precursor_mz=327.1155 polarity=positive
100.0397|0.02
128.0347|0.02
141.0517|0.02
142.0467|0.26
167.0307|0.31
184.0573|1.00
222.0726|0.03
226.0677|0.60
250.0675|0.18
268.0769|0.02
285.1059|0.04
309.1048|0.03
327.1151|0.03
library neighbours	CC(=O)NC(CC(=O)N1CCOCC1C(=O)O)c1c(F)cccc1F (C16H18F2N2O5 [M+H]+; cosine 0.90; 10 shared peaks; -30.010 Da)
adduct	[M+H]+
formula	C15H16F2N2O4
smiles	CC(=O)NC(CC(=O)NC1(C(=O)O)CC1)c1c(F)cccc1F
instrument	Bruker timsTOF Pro 2
collision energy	20 eV
ccs	172.6
